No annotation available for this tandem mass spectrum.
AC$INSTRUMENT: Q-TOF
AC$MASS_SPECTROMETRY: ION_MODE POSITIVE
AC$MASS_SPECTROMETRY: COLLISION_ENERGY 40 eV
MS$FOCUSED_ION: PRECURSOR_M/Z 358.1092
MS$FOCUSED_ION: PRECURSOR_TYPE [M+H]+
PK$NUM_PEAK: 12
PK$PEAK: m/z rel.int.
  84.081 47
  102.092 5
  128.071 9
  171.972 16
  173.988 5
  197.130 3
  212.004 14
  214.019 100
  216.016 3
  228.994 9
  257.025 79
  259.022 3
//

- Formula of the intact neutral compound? C16H21Cl2N3O2
- Molecular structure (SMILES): C1C(NC(=O)N2CCC(C)(O)C2)CCN1c1ccc(Cl)cc1Cl
